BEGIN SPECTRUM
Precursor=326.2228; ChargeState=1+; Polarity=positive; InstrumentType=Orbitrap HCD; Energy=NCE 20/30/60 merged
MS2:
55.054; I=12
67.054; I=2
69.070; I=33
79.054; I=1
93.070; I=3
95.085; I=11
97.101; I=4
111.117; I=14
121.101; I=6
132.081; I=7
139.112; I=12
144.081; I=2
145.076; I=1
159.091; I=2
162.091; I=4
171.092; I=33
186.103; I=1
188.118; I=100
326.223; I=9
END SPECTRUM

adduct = [M+H]+
neutral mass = 325.2154
candidate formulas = C20H27N3O (+0.3 ppm), C12H31N5O3S (+2.3 ppm), C17H28FN3O2 (-3.2 ppm); 7 CHNOPSFCl formulas within 5 ppm
formula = C20H27N3O
precursor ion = C20H28N3O+
fragments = 188.118 C11H14N3+; 171.092 C11H11N2+; 139.112 C9H15O+; 111.117 C8H15+; 69.070 C5H9+
smiles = CC1CCCCC1CC(=O)N1CCC(C#N)(c2ccccn2)CC1
